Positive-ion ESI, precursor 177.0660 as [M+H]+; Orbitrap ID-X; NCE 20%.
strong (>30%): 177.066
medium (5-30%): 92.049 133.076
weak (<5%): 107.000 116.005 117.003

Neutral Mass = 176.0586
Precursor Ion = C9H9N2O2+
Fragments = 133.076 C8H9N2+
Neutral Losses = CO2 (carbon dioxide) to 133.076
Formula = C9H8N2O2
Rdbe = 7
Groups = carboxylic acid; benzene ring; pyrazole
Smiles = c12ccccc1nn(C)c2C(=O)O
